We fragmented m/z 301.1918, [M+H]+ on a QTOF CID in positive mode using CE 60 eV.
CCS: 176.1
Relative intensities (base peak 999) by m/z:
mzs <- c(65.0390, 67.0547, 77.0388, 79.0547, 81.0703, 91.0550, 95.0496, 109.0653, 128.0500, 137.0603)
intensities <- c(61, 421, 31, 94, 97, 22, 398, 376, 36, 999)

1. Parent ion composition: C18H25N2O2+
2. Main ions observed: 137.0603 C8H9O2+; 95.0496 C6H7O+; 67.0547 C5H7+
3. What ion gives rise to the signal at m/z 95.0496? C6H7O+
4. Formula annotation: C18H24N2O2
5. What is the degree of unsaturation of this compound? 8
6. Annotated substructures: amide, tertiary amine, benzene ring, furan
7. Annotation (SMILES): c1(C)c(C)oc(C)c1C(=O)NCC(c1ccccc1)N(C)C
8. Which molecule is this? N-[2-(dimethylamino)-2-phenylethyl]-2,4,5-trimethylfuran-3-carboxamide
